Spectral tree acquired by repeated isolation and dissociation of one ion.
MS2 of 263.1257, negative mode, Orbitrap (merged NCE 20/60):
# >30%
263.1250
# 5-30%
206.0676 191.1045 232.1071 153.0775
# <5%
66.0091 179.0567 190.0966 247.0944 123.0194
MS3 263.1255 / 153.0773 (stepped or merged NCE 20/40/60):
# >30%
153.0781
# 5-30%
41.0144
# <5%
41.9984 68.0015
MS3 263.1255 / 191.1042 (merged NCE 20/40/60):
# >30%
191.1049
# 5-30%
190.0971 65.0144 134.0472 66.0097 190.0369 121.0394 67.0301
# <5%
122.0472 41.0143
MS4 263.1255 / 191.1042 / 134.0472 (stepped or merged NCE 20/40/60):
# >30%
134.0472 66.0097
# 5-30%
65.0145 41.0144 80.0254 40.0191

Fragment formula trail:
C11H15N6O2-, minus C5H6N2O gives C6H9N4O-
C11H15N6O2-, minus C3H4O2 gives C8H11N6-, minus C3H7N gives C5H4N5-
adduct	[M-H]-
formula	C11H16N6O2
smiles	COCc1cc(=O)n2[nH]c(N3CCNCC3)nc2n1
